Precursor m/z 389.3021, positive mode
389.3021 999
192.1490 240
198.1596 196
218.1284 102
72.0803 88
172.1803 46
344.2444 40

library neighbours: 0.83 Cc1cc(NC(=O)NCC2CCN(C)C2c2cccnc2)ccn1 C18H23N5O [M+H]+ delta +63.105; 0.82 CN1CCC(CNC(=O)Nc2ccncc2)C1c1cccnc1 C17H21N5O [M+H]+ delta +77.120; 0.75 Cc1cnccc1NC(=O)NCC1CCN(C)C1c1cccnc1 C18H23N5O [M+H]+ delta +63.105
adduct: [M+H]+
formula: C21H36N6O
smiles: CN(C)CCN1CCC(NC(=O)NCC2CCN(c3ccncc3)CC2)CC1
instrument: Orbitrap ID-X
collision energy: NCE 20
